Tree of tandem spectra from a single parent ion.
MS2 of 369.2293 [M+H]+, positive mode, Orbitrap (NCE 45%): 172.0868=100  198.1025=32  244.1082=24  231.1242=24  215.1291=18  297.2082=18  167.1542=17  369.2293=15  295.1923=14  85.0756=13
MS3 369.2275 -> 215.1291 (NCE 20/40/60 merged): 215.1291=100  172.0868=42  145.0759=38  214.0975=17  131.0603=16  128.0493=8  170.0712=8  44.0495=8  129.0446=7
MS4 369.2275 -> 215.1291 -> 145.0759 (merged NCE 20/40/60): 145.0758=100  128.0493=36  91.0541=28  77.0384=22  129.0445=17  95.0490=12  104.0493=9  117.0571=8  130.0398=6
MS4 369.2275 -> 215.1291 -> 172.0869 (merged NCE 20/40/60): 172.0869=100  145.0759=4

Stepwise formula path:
C21H29N4O2+ -(C9H14O2)-> C12H15N4+ -(C3H6N2)-> C9H9N2+
C21H29N4O2+ -(C9H14O2)-> C12H15N4+ -(C2H5N)-> C10H10N3+
FORMULA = C21H28N4O2
SMILES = CCOC(=O)c1nc(N2CCN(C3CCCCC3)CC2)c2ccccc2n1
